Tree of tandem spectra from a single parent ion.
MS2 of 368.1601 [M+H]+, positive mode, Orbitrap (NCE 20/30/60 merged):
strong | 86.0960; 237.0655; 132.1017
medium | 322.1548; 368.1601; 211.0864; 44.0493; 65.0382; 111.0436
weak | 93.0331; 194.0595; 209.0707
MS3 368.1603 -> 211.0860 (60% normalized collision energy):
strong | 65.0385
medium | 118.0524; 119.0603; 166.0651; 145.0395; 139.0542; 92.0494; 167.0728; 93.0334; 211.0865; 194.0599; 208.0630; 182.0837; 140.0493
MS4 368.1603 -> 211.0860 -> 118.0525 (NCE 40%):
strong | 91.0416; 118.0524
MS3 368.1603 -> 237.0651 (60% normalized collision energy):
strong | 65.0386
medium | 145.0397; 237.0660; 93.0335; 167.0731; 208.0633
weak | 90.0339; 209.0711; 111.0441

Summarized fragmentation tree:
C20H22N3O4+ -(C7H11NO3)-> C13H11N2O+ -(C6H5O)-> C7H6N2+
C20H22N3O4+ -(C6H13NO2)-> C14H9N2O2+
FORMULA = C20H21N3O4
SMILES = CC(C)CC(NC(=O)Nc1cccc(-c2nc3ccccc3o2)c1)C(=O)O
